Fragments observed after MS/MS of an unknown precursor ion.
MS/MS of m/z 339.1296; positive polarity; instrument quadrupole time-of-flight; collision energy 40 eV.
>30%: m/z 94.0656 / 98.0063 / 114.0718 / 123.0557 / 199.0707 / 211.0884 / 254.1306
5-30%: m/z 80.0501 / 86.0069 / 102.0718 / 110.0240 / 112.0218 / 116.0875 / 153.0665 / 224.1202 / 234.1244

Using [M+H]+, the arithmetic 339.1296 - 1.0073 gives 338.1223 Da for M.
Of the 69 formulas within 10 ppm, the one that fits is C15H19FN4O2S (+3.1 ppm, RDBE 8).
MS2 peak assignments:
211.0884 C10H12FN2O2+, loss of C5H8N2S
123.0557 C6H7N2O+, loss of C9H13FN2OS
114.0718 C6H9FN+, loss of C9H11N3O2S
98.0063 C4H4NS+, loss of C11H16FN3O2
94.0656 C6H8N+, loss of C9H12FN3O2S
This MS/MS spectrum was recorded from Cc1cc(C(=O)N(C)CC2CC(F)CN2Cc2nccs2)no1, which has the formula C15H19FN4O2S.
